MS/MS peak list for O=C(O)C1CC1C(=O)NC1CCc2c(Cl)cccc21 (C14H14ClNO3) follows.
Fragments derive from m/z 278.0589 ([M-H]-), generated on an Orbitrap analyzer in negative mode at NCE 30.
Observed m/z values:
41.9981=3 (CNO-)
84.0450=76 (C4H6NO-)
149.0158=100 (C9H6Cl-)
234.0684=33 (C13H13ClNO-)
260.0477=2 (C14H11ClNO2-)
278.0582=10 (C14H13ClNO3-)
